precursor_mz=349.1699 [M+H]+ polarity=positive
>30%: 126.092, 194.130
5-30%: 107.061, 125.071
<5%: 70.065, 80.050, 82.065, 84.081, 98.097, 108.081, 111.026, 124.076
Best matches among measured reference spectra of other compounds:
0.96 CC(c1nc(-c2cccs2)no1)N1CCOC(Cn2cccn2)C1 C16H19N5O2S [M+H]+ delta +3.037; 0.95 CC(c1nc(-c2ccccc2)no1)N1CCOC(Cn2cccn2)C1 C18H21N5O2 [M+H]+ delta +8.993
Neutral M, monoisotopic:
348.1620
Give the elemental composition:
C17H24N4O2S
Identify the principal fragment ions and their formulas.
194.130 C10H16N3O+; 126.092 C7H12NO+; 107.061 C6H7N2+
Q: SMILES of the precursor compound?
CC(C(=O)NCCc1cccs1)N1CCOC(Cn2cccn2)C1
Instrument:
Bruker timsTOF Pro 2
Energy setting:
40 eV
Collision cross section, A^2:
178.7
